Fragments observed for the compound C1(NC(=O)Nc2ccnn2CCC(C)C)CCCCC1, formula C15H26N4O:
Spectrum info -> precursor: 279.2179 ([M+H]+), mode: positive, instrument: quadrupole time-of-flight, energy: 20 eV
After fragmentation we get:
Peak m/z,Int. %,Annotation
84.0558,10,C3H6N3+
100.1124,11,C6H14N+
110.0349,3,C4H4N3O+
154.1346,100,C8H16N3+
180.1139,64,C9H14N3O+
279.2187,59,C15H27N4O+
Collision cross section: 176.3
